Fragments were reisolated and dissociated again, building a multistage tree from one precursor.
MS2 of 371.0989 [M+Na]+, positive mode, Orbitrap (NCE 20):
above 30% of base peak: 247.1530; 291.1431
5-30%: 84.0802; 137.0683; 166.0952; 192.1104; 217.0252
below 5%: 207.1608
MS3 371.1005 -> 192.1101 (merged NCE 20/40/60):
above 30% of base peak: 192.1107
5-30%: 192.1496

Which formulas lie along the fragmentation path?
C12H20N4NaO6S+ -(C4H5NO5S)-> C8H15N3NaO+
Formula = C12H20N4O6S
Class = Organic acids and derivatives / Carboxylic acids and derivatives
Smiles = O=C(NC1CCNCC1)C1CCC2CN1C(=O)N2OS(=O)(=O)O
Name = Relebactam
